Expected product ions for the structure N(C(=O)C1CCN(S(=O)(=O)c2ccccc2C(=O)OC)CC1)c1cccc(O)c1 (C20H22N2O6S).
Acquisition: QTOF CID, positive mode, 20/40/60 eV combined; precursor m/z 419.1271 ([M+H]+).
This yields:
[
77.039:21%
135.045:47%
168.996:12%
184.007:12%
196.007:19%
199.007:100%
250.054:19%
278.049:16%
310.075:23%
369.091:14%
387.101:53%
419.127:14%
]
Ion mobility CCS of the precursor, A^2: 194.0
